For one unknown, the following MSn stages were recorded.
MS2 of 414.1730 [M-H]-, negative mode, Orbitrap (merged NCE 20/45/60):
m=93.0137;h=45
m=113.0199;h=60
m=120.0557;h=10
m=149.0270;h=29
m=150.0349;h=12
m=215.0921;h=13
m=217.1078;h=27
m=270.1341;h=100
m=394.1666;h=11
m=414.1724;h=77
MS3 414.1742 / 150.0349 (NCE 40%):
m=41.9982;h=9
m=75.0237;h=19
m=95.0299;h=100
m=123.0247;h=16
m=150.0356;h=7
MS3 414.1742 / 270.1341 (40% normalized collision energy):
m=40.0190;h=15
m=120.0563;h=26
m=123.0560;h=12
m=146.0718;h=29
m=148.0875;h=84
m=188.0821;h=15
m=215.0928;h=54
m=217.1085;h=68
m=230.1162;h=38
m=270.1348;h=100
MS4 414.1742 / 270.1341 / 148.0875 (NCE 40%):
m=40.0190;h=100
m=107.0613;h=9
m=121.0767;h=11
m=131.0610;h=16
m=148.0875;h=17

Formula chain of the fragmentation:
C21H22F2N5O2-, minus C7H6F2O gives C14H16N5O-, minus C6H6N2O gives C8H10N3-
Elemental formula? C21H23F2N5O2
Give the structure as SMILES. Cc1nn(-c2nc(=O)c(C)c(C)[nH]2)c(C)c1CCC(=O)NCc1c(F)cccc1F
